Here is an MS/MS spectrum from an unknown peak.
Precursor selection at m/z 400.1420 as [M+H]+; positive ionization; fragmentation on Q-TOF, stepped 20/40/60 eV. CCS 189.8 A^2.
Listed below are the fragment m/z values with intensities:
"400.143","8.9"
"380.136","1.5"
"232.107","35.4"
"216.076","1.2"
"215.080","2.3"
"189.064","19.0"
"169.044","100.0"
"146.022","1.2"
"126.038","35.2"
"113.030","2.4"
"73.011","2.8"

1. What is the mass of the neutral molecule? 399.1341
2. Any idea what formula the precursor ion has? C17H21F3N5OS+
3. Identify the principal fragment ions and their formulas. 232.107 C10H13F3N3+; 189.064 C8H8F3N2+; 126.038 C6H8NS+
4. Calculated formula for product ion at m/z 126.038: C6H8NS+
5. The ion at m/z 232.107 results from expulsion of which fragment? C7H8N2OS
6. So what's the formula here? C17H20F3N5OS
7. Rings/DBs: 9
8. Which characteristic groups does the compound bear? aniline nitrogen; urea; pyridine; piperazine; thiazole; trifluoromethyl
9. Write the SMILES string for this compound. Cc1cnc(CCNC(=O)N2CCN(c3ccc(C(F)(F)F)cn3)CC2)s1
10. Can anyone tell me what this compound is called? N-[2-(5-methyl-1,3-thiazol-2-yl)ethyl]-4-[5-(trifluoromethyl)pyridin-2-yl]piperazine-1-carboxamide
